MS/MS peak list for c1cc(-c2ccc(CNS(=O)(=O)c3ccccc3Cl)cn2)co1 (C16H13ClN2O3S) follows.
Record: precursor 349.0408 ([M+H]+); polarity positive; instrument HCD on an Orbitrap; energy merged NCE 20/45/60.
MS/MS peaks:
117.0573=5
118.0651=18
130.0651=3
145.0523=55
145.0759=43
146.0599=2
146.0837=5
158.0599=23
159.0678=3
173.0710=52
174.0788=25
177.0421=11
349.0405=100
